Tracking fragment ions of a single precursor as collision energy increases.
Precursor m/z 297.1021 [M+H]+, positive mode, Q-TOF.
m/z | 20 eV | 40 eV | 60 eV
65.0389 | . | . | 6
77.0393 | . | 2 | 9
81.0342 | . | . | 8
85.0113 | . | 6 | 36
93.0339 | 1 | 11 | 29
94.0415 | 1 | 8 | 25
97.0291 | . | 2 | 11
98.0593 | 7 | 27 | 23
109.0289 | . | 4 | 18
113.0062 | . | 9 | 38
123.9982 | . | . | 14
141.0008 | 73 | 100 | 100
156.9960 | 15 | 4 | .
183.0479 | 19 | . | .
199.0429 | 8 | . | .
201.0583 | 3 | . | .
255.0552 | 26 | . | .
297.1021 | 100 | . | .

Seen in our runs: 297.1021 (C12H17N4O3S+) tops the low-energy scan, 141.0008 (C6H5O2S+) tops the high-energy scan.
Exercise: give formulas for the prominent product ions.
255.0552 C9H11N4O3S+, 183.0479 C9H11O2S+, 156.9960 C6H5O3S+, 141.0008 C6H5O2S+, 113.0062 C5H5OS+, 93.0339 C6H5O+
Which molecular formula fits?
C12H16N4O3S
Putative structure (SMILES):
C(C)(C)Oc1ccc(S(=O)(=O)Nc2[nH]nnc2C)cc1
